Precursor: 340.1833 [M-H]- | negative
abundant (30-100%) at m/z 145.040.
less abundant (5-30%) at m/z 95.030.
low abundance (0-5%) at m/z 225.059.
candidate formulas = C20H24FN3O (+0.7 ppm), C13H32N3O3PS (+1.1 ppm), C22H28ClN (-1.3 ppm); 15 CHNOPSFCl formulas within 5 ppm
formula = C20H24FN3O
rdbe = 10
smiles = CCN(CC)CCN1C(=O)c2ccccc2NC1c1cccc(F)c1
instrument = Orbitrap ID-X
collision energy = NCE 30
